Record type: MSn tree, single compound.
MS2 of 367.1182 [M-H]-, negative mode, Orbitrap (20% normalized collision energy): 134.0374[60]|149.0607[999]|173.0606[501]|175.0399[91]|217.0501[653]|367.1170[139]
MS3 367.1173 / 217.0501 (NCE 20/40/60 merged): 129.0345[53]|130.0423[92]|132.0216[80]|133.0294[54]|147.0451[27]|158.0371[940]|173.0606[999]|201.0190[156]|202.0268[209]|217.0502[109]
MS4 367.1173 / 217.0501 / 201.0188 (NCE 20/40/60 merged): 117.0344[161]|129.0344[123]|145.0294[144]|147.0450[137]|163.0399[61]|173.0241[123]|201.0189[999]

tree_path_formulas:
C21H19O6-, minus C9H10O2 gives C12H9O4-, minus CH4 gives C11H5O4-
FORMULA	C21H20O6
CLASS	Linear diarylheptanoids
NP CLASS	Shikimates and Phenylpropanoids / Diarylheptanoids / Linear diarylheptanoids
SMILES	COc1cc(C=CC(=O)CC(=O)C=Cc2ccc(O)c(OC)c2)ccc1O
NAME	curcumin
